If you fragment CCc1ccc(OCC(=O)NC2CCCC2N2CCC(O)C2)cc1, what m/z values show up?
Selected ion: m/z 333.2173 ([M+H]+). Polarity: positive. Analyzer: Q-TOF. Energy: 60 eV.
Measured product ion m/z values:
{"ms2": [[67.0546, 258, "C5H7+"], [77.0388, 311, "C6H5+"], [79.0545, 687, "C6H7+"], [84.0810, 212, "C5H10N+"], [91.0547, 265, "C7H7+"], [96.0815, 624, "C6H10N+"], [103.0549, 344, "C8H7+"], [105.0705, 1000, "C8H9+"], [107.0498, 130, "C7H7O+"], [107.0863, 268, "C8H11+"], [125.0844, 483, "C7H11NO+"], [135.0811, 481, "C9H11O+"]]}
Ion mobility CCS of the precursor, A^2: 188.7
